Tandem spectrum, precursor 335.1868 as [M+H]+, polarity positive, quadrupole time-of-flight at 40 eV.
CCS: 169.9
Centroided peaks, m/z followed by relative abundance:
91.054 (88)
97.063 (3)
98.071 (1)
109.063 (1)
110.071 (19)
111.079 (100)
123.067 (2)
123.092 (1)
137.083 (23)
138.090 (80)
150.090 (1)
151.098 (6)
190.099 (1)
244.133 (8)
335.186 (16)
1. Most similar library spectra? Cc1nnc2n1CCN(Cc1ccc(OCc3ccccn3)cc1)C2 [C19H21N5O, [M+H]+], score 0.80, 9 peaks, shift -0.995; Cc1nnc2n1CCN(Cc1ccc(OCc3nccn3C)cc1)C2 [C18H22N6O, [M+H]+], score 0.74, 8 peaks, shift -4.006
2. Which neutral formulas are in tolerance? C20H22N4O (+0.5 ppm), C10H20F2N10O (+1.7 ppm), C17H26N4OS (-9.6 ppm), C10H25F3N6OS (+9.8 ppm), C17H32ClO2P (-9.9 ppm); 34 CHNOPSFCl formulas within 10 ppm
3. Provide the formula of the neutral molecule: C20H22N4O
4. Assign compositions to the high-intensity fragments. 244.133 C13H16N4O+; 151.098 C7H11N4+; 137.083 C6H9N4+; 110.071 C5H8N3+; 91.054 C7H7+
5. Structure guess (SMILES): Cc1nnc2n1CCN(Cc1ccc(OCc3ccccc3)cc1)C2
6. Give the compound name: 7-{[4-(benzyloxy)phenyl]methyl}-3-methyl-5H,6H,7H,8H-[1,2,4]triazolo[4,3-a]pyrazine
